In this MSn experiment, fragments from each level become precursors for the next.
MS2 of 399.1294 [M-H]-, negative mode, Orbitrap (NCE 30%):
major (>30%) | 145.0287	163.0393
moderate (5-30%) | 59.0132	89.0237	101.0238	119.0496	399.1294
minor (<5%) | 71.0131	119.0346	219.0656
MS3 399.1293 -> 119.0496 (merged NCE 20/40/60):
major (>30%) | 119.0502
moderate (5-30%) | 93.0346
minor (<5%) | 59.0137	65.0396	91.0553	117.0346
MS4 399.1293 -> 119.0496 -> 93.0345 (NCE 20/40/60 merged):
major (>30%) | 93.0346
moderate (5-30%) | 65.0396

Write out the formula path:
C18H23O10- -(C10H16O9)-> C8H7O- -(C2H2)-> C6H5O-
1. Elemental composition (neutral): C18H24O10
2. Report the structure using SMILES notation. C1(O)C(CO)OC(OCC(CO)OC(=O)C=Cc2ccc(O)cc2)C(O)C1O
3. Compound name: Regaloside H
